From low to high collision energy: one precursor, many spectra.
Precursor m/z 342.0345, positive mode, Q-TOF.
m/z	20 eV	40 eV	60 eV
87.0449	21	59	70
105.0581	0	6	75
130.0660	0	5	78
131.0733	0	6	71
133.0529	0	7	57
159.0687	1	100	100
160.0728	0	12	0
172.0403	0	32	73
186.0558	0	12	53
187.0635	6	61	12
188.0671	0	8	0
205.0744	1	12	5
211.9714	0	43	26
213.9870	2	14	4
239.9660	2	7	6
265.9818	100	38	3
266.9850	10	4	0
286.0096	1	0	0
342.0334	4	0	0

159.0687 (C10H9NO+) becomes the base peak at high energy, while 265.9818 (C11H9BrNO2+) holds that role at low energy.
Question: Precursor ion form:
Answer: [M+H]+
Question: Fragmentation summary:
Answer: 265.9818 C11H9BrNO2+, 213.9870 C8H9BrNO+, 211.9714 C8H7BrNO+, 205.0744 C11H11NO3+, 187.0635 C11H9NO2+, 186.0558 C11H8NO2+, 172.0403 C10H6NO2+, 159.0687 C10H9NO+
Question: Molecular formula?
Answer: C14H16BrNO4
Question: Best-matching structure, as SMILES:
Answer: O=C(CC1OCCCO1)N1CCOc2ccc(Br)cc21
